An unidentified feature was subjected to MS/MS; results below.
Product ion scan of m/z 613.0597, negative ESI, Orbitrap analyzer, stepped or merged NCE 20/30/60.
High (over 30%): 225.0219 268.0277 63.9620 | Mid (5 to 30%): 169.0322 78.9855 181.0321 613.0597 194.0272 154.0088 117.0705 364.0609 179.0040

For [M-H]- the neutral molecule weighs 613.0597 + 1.0073 = 614.0670.
Accurate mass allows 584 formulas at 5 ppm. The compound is C29H24Cl2N2O7S (-1.9 ppm, 18 rings plus double bonds).
Explaining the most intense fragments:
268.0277 C11H10NO5S-, loss of C18H13Cl2NO2
181.0321 C9H9O2S-, loss of C20H14Cl2N2O5
169.0322 C8H9O2S-, loss of C21H14Cl2N2O5
78.9855 CH3O2S-, loss of C28H20Cl2N2O5
63.9620 O2S-, loss of C29H23Cl2N2O5
Pieces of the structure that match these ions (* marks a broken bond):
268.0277 *C(=O)NC(Cc1cccc(S(C)(=O)=O)c1)C(=O)O
181.0321 *C(*)Cc1cccc(S(C)(=O)=O)c1
169.0322 *Cc1cccc(S(C)(=O)=O)c1
78.9855 *S(C)(=O)=O
Spectrum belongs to Lifitegrast (C29H24Cl2N2O7S); structure given as CS(=O)(=O)c1cccc(CC(NC(=O)c2c(Cl)cc3c(c2Cl)CCN(C(=O)c2ccc4ccoc4c2)C3)C(=O)O)c1.
What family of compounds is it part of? Carboxylic acids and derivatives / Amino acids, peptides, and analogues
